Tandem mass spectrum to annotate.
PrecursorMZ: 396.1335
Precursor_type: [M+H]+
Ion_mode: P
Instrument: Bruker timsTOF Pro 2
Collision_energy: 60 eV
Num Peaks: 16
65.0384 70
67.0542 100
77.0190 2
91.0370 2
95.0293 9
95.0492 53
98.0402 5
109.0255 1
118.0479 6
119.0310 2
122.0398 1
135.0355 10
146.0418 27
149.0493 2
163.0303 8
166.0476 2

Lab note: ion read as [M+H]+, so M = 396.1335 - 1.0073 = 395.1262 Da.
Considering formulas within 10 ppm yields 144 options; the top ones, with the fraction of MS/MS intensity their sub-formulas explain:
C14H15F2N9O3 -0.9 ppm, 100%
C19H17F4N3O2 +1.4 ppm, 100%
C22H19F2N3S -1.4 ppm, 100%
C16H18F5N3O3 -1.5 ppm, 100%
C17H14FN9O2 +2.0 ppm, 99%
The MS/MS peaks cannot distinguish C19H17F4N3O2 from C14H15F2N9O3. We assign C19H17F4N3O2 (+1.4 ppm error, RDBE 11).
Peak-by-peak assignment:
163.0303 C8H4FN2O+, loss of C11H14F3NO
135.0355 C7H4FN2+, loss of C12H14F3NO2
118.0479 C5H6F2N+, loss of C14H12F2N2O2
95.0492 C6H7O+, loss of C13H11F4N3O
95.0293 C6H4F+, loss of C13H14F3N3O2
67.0542 C5H7+, loss of C14H11F4N3O2
65.0384 C5H5+, loss of C14H13F4N3O2
Portions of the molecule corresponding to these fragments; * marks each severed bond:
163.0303 *c1nc(-c2ccc(F)cc2)no1
95.0492 *C(=O)C#CC(C)C
95.0293 *c1ccc(F)cc1
67.0542 *C#CC(C)C
Taken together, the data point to CC(C)C#CC(=O)N1CCC(c2nc(-c3ccc(F)cc3)no2)(C(F)(F)F)C1 (C19H17F4N3O2).
